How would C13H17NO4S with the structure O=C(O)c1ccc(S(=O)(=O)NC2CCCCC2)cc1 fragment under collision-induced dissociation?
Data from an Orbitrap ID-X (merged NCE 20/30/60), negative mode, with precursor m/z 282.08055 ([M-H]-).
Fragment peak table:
63.96202 35
64.96984 25
139.99353 12
162.05922 23
238.08994 100
282.07961 40
